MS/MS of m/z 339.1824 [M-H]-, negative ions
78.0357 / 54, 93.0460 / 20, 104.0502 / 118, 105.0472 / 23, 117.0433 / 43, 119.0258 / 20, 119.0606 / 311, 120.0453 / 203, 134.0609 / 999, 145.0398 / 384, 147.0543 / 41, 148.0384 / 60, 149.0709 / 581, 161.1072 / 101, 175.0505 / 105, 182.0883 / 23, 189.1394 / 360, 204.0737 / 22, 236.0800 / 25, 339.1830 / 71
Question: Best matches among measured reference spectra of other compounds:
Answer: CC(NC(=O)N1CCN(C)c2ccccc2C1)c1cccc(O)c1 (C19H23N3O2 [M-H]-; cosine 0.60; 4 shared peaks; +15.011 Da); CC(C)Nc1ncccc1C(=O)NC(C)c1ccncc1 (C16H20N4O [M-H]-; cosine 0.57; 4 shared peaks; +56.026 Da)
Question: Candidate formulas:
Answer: C19H24N4O2 (-0.7 ppm), C13H30Cl2N6 (-3.6 ppm), C18H29ClN2O2 (-6.1 ppm), C15H20N10 (+7.2 ppm), C14H30ClFN4S (+9.7 ppm); 35 CHNOPSFCl formulas within 10 ppm
Question: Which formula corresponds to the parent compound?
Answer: C19H24N4O2
Question: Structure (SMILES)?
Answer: CC(C)CN(Cc1ccccn1)C(=O)Nc1cnc2c(c1)COCC2
Question: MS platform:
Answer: Bruker timsTOF Pro 2
Question: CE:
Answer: 40 eV
Question: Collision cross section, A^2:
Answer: 191.6
